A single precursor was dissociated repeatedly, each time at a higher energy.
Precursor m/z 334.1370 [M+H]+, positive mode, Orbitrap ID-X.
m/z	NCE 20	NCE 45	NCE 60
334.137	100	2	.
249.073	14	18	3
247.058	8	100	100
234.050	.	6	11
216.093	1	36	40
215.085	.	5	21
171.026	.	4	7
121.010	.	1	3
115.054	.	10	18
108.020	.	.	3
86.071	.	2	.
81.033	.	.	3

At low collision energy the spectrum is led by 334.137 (C20H20N3S+); at high energy, 247.058 (C17H11S+) takes over.
Q: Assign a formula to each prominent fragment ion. 249.073 C17H13S+, 247.058 C17H11S+, 234.050 C16H10S+. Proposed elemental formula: C20H19N3S. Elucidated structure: c1ccc(Sc2cccc3ccccc23)c(CNC2=NCCN2)c1.
